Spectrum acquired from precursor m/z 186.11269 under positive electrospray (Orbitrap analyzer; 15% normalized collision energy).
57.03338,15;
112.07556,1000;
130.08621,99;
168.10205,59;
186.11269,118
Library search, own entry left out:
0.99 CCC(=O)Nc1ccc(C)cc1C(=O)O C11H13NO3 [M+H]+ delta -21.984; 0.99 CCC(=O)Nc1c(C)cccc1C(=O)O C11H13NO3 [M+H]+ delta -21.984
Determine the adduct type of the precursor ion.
[M+H]+
Neutral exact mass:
185.1052
Elemental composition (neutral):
C9H15NO3
Main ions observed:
168.10205 C9H14NO2+; 130.08621 C6H12NO2+; 112.07556 C6H10NO+
Which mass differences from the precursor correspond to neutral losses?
H2O (water) to 168.10205
Number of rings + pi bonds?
3
SMILES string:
O=C(CC)NC1CCC(C(=O)O)C1
